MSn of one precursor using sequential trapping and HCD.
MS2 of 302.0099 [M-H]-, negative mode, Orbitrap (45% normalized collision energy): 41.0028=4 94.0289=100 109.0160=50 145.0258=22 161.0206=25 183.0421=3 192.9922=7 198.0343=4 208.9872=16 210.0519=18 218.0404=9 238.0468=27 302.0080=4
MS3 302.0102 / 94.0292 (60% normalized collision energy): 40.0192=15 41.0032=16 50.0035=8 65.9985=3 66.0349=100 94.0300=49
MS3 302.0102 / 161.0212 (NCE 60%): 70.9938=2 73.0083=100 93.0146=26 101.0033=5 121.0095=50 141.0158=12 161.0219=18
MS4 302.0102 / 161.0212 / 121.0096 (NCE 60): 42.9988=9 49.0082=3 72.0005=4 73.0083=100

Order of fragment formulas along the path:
C12H7F3NO3S-, minus C7H3F3O2S gives C5H4NO-
1. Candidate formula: C12H8F3NO3S
2. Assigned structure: O=S(=O)(c1cccc(C(F)(F)F)c1)c1ccc(O)cn1
